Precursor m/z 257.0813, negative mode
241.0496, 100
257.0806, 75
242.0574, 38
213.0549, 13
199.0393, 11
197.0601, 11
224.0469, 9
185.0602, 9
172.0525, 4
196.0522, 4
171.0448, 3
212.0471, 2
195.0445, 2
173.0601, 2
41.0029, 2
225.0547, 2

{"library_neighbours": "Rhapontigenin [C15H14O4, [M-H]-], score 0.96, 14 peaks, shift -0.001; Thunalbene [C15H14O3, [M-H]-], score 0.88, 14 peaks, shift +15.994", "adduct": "[M-H]-", "neutral_mass": "258.0892", "candidate_formulas": "C7H18N2O6S (+0.1 ppm), C9H15N4O3P (+1.5 ppm), C13H16F2OS (-1.6 ppm), C15H14O4 (-2.5 ppm), C6H16FN4O4P (-2.9 ppm); 12 CHNOPSFCl formulas within 5 ppm", "formula": "C15H14O4", "fragments": "242.0574 C14H10O4-; 241.0496 C14H9O4-; 224.0469 C14H8O3-; 213.0549 C13H9O3-; 197.0601 C13H9O2-", "class": "Phenylpropanoids and polyketides / Stilbenes", "name": "Isorhapontigenin", "smiles": "COc1cc(C=Cc2cc(O)cc(O)c2)ccc1O", "instrument": "Orbitrap ID-X", "collision_energy": "NCE 20/30/60 merged"}
